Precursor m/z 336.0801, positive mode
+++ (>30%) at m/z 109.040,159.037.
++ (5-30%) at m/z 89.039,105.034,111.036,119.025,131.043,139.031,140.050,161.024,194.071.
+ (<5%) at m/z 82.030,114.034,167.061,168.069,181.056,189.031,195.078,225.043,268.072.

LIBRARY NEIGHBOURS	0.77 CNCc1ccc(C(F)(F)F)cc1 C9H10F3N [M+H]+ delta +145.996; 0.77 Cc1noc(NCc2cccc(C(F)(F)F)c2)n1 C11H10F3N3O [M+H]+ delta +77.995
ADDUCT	[M+H]+
FORMULA	C15H11F2N3O4
FRAGMENTS	268.072 C14H10N3O3+; 194.071 C12H8N3+; 159.037 C6H5F2N2O+; 131.043 C5H5F2N2+
SMILES	Cn1ncc(C(=O)Nc2ccc3oc(C(=O)O)cc3c2)c1C(F)F
INSTRUMENT	Bruker timsTOF Pro 2
COLLISION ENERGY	60 eV
CCS	176.5
